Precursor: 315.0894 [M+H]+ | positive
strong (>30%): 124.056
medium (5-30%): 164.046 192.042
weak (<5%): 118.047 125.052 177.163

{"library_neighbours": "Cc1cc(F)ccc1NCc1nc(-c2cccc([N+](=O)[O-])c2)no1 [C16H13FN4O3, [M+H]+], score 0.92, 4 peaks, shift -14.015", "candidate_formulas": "C8H16F5N2O3P (+0.8 ppm), C15H11FN4O3 (+1.9 ppm), C10H20ClN2O5P (+7.3 ppm); 63 CHNOPSFCl formulas within 10 ppm", "formula": "C15H11FN4O3", "smiles": "c1(CNc2cccc(F)c2)nc(-c2cccc([N+](=O)[O-])c2)no1", "instrument": "Bruker timsTOF Pro 2", "collision_energy": "20 eV", "ccs": "179.5"}
